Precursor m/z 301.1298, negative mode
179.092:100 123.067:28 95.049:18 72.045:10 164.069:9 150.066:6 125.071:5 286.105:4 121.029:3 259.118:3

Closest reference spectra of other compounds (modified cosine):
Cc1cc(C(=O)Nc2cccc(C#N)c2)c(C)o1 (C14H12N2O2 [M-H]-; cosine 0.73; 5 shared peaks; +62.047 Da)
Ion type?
[M-H]-
Identify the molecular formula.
C15H18N4O3
Which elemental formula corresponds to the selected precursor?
C15H17N4O3-
Q: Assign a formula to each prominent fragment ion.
179.092 C8H11N4O-; 123.067 C5H7N4-; 95.049 C6H7O-
What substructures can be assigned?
amide, lactam, furan, pyrazole
Translate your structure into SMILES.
Cc1cc(C(=O)Nc2nn(C)c3c2CC(C)C(=O)N3)c(C)o1
MS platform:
Orbitrap ID-X
Energy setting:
NCE 45
